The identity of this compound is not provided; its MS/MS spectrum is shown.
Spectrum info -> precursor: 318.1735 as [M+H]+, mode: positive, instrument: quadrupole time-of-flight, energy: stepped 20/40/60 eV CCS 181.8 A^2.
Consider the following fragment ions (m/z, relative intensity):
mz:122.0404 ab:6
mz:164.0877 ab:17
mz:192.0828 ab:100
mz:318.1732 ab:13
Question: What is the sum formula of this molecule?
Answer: C16H20FN5O
Question: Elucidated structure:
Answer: Cc1nnc(CNC(=O)c2ccc(N3CCCC3)c(F)c2)n1C
